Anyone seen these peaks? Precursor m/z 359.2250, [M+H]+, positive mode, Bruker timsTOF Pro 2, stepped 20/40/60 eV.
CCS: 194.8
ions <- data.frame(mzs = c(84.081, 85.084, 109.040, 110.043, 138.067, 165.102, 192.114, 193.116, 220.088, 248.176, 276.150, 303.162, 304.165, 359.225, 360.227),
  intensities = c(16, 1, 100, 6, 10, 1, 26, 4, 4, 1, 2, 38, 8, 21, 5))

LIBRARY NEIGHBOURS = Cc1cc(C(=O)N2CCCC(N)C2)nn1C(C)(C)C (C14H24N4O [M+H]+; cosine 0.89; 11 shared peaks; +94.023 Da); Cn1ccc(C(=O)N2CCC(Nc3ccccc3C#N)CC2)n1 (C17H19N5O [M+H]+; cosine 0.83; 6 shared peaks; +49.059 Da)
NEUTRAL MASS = 358.2169
FORMULA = C20H27FN4O
NEUTRAL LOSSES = C4H8 (butene) to 303.162
GROUPS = amide, aniline nitrogen, benzene ring, piperidine, pyrazole, aryl fluoride
SMILES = Cc1cc(C(=O)N2CCC(Nc3ccccc3F)CC2)nn1C(C)(C)C
